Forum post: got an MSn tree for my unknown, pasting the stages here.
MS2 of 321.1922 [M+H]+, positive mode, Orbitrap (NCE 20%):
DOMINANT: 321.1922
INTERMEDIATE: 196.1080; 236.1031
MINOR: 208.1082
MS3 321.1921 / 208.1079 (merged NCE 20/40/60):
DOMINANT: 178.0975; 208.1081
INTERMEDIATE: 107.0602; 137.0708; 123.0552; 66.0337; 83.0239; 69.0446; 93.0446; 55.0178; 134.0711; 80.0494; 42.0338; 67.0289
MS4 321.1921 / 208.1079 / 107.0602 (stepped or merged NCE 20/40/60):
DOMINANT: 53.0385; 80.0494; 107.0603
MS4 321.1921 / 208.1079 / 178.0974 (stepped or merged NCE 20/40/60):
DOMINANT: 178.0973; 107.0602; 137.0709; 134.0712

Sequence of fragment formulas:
C16H25N4O3+, minus C6H11NO gives C10H14N3O2+, minus C4H7NO2 gives C6H7N2+
C16H25N4O3+, minus C6H11NO gives C10H14N3O2+, minus CH2O gives C9H12N3O+
Formula: C16H24N4O3
Smiles: Cc1cc(=O)n(CC(=O)NC2CCCC2)c(N2CCOCC2)n1
